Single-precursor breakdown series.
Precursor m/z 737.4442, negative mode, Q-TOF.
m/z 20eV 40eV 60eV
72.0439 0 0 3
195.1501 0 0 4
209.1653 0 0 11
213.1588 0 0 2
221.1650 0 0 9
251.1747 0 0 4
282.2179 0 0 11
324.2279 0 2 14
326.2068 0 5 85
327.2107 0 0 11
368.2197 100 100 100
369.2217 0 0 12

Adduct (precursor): [2M-H]-
Assign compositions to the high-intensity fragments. 368.2197 C18H30N3O5-; 326.2068 C16H28N3O4-; 324.2279 C17H30N3O3-; 282.2179 C15H28N3O2-; 209.1653 C12H21N2O-
What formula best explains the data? C18H31N3O5
Propose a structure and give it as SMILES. CC(=O)N(CC(=O)O)CC1CN(CC(=O)NC2CCC(C)CC2)CCO1
